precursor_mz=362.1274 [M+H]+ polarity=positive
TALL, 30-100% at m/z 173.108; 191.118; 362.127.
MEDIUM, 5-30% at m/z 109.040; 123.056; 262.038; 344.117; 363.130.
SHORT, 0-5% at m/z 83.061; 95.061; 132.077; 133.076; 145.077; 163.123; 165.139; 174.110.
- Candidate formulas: C18H20ClN3O3 (+2.2 ppm), C24H15N3O (-3.8 ppm), C13H21Cl2N7O (+4.6 ppm), C12H18F2N7O2P (-7.3 ppm), C11H25ClFN5OS2 (+7.8 ppm); 89 CHNOPSFCl formulas within 10 ppm
- Empirical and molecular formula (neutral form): C18H20ClN3O3
- formula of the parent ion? C18H21ClN3O3+
- Determine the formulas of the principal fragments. 344.117 C18H19ClN3O2+; 262.038 C12H9ClN3O2+; 191.118 C11H15N2O+; 173.108 C11H13N2+; 163.123 C10H15N2+; 123.056 C6H7N2O+; 109.040 C5H5N2O+; 95.061 C5H7N2+
- Give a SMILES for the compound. c1(C2CCCCC2)nn(C)cc1C(=O)Nc1ccc(Cl)c(C(=O)O)c1
- Instrument: Bruker timsTOF Pro 2
- Energy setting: 20/40/60 eV combined
- Collision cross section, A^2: 186.6
